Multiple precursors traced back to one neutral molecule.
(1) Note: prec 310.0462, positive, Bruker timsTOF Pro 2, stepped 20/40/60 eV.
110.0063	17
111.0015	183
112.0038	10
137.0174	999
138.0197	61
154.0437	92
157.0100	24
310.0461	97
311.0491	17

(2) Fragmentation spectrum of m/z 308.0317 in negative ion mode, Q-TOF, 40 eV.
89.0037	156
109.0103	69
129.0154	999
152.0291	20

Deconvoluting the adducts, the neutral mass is 309.0389 from 310.0462 as [M+H]+; 309.0390 from 308.0317 as [M-H]-.
FORMULA: C13H9F2N3O2S
FRAGMENTS: from the [M-H]- precursor, 129.0154 C6H3F2O-; 89.0037 C6HO-
SMILES: O=C(NCc1cn2ccsc2n1)c1c(O)cc(F)cc1F
